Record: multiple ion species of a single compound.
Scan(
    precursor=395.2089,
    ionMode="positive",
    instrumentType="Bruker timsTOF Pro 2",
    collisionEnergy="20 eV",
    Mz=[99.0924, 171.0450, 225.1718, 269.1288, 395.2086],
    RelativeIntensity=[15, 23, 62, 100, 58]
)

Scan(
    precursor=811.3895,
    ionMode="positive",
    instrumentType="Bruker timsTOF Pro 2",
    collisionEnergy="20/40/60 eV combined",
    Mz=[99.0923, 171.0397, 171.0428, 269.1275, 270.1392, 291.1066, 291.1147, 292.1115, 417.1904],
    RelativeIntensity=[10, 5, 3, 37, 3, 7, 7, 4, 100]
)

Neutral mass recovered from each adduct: 394.2016 from 395.2089 as [M+H]+, 394.2001 from 811.3895 as [2M+Na]+.
1. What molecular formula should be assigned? C22H26N4O3
2. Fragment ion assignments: from the [M+H]+ precursor, 269.1288 C16H17N2O2+, 225.1718 C11H21N4O+, 171.0450 C11H7O2+, 99.0924 C5H11N2+
3. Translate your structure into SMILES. CC(C)(C)c1nc(CN2CCN(C(=O)c3cc4ccccc4cc3O)CC2)no1
4. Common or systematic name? 3-{4-[(5-tert-butyl-1,2,4-oxadiazol-3-yl)methyl]piperazine-1-carbonyl}naphthalen-2-ol
